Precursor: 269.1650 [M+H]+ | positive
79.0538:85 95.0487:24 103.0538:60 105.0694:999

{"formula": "C17H20N2O", "fragments": "105.0694 C8H9+, 103.0538 C8H7+, 79.0538 C6H7+", "class": "Benzenoids > Benzene and substituted derivatives", "smiles": "O=C(NCCc1ccccc1)NCCc1ccccc1", "name": "1,3-Diphenethylurea", "instrument": "Orbitrap ID-X", "collision_energy": "NCE 60"}
